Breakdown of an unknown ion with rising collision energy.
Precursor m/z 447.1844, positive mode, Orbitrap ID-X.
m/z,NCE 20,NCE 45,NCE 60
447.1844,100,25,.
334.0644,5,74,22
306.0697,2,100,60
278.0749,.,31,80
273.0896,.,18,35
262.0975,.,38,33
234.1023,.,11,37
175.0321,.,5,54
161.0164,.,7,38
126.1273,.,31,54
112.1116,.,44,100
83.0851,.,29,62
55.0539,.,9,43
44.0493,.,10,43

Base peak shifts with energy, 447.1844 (C25H27N4O2S+) first, then 112.1116 (C7H14N+) at the top of the ramp.
adduct: [M+H]+
fragments: 334.0644 C18H12N3O2S+; 306.0697 C17H12N3OS+; 278.0749 C16H12N3S+; 262.0975 C16H12N3O+; 234.1023 C15H12N3+; 175.0321 C9H7N2S+; 126.1273 C8H16N+; 112.1116 C7H14N+
formula: C25H26N4O2S
smiles: N(C)(C(=O)CSC1=Nc2ccccc2C2=NC(c3ccccc3)C(=O)N12)C1CCCCC1
